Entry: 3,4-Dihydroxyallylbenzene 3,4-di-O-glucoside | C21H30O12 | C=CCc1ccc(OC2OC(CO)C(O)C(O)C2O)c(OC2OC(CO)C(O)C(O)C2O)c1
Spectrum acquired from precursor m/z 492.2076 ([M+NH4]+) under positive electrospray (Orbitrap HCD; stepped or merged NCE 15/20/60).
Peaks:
57.0333 7 C3H5O+
61.0282 13 C2H5O2+
69.0332 22 C4H5O+
73.0282 5 C3H5O2+
81.0333 10 C5H5O+
85.0282 87 C4H5O2+
97.0283 23 C5H5O2+
105.0696 6 C8H9+
109.0282 8 C6H5O2+
123.0439 26
127.0389 26 C6H7O3+
145.0496 98 C6H9O4+
151.0755 100 C9H11O2+
163.0603 64 C6H11O5+
289.0922 7
325.1130 46
